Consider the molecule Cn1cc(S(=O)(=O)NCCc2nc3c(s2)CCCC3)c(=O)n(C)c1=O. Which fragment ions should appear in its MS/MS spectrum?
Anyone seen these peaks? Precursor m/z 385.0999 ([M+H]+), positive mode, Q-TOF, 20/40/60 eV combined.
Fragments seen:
138.0381[7] [C7H8NS+] 152.0534[7] [C8H10NS+] 153.0607[9] 154.0687[6] [C8H12NS+] 166.0692[52] [C9H12NS+] 203.0128[17] 245.0420[26] [C9H13N2O2S2+] 385.1006[100] [C15H21N4O4S2+]
CCS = 185.1
